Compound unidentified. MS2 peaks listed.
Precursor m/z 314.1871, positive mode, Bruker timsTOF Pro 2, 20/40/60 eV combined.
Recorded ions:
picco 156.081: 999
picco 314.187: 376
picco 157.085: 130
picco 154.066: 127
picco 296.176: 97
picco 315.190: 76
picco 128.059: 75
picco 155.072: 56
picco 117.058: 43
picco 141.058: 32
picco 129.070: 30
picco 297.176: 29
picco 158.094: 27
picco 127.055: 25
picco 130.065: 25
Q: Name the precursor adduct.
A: [M+H]+
Q: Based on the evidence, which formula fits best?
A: C18H23N3O2
Q: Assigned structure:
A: c12cccnc1c(C)cc(CN1CCCC(O)(CC(N)=O)C1)c2
